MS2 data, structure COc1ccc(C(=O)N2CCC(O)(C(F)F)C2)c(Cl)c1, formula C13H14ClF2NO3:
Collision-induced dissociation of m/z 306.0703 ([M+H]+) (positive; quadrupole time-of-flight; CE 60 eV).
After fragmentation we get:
SHORT [<5%]: 75.0239 [C3H4FO+] 98.0399 [C5H5FN+] 139.0062
MEDIUM [5-30%]: 97.9927 113.0157 [C6H6Cl+] 141.0104 [C7H6ClO+]
TALL [>30%]: 77.0394 [C3H6FO+] 111.0003 125.9872 [C6H3ClO+] 169.0056 [C8H6ClO2+]
